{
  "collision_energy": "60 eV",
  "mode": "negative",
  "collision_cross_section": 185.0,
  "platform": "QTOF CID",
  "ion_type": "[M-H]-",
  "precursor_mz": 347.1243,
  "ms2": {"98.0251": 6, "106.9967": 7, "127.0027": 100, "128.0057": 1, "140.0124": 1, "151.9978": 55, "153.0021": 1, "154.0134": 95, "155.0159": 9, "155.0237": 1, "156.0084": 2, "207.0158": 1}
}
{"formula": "C18H21FN2O2S", "smiles": "O=C(NC1CCSc2c(F)cccc21)C1CC(=O)N(CC2CC2)C1"}
